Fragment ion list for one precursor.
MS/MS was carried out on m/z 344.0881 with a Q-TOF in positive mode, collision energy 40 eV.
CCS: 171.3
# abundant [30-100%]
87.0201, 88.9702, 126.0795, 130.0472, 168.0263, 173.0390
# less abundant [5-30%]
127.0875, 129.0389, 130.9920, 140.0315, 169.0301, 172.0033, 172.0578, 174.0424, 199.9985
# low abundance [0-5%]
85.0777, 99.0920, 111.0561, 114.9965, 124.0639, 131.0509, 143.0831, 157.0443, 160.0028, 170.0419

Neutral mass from [M+H]+: 344.0881 - 1.0073 = 343.0808 Da.
With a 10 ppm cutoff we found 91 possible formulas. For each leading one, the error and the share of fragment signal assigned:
C11H16F3N3O4S -1.6 ppm, 95%
C14H15F2N3O3S +1.8 ppm, 100%
C9H10F5N7O2 -2.3 ppm, 80%
C10H14F4N5O2P -3.8 ppm, 81%
C10H19F5NO2PS +4.1 ppm, 79%
Consensus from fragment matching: C14H15F2N3O3S (+1.8 ppm error, RDBE 8).
Candidate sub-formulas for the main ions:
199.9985 C8H4F2NOS+, loss of C6H12N2O2
172.0578 C8H8F2NO+, loss of C6H8N2O2S
168.0263 C8H4F2NO+, loss of C6H12N2O2S
130.0472 C6H6F2N+, loss of C8H10N2O3S
127.0875 C6H11N2O+, loss of C8H5F2NO2S
126.0795 C6H10N2O+, loss of C8H6F2NO2S
88.9702 C2HO2S+, loss of C12H15F2N3O
Candidate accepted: CC(C)c1noc(CS(=O)CC(=O)Nc2ccc(F)c(F)c2)n1, C14H15F2N3O3S.
Isomers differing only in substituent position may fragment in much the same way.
